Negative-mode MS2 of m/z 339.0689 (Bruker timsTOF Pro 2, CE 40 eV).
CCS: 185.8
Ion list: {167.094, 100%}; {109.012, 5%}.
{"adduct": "[M-H]-", "neutral_mass": "340.0761", "candidate_formulas": "C14H17ClN4O2S (+0.3 ppm), C19H13FO5 (+4.3 ppm), C10H18ClF4N2O2P (+9.2 ppm); 111 CHNOPSFCl formulas within 10 ppm", "formula": "C14H17ClN4O2S", "fragments": "167.094 C7H11N4O-; 109.012 C6H5S-", "smiles": "[nH]1[nH]c(C2CCN(C(=O)CCc3ccc(Cl)s3)CC2)nc1=O"}
